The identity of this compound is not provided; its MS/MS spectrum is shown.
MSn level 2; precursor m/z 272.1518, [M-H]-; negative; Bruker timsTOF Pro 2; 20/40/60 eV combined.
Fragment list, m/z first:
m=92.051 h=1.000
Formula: C14H19N5O
Smiles: CC(C)c1nnc(CNC(=O)Nc2ccccc2)n1C
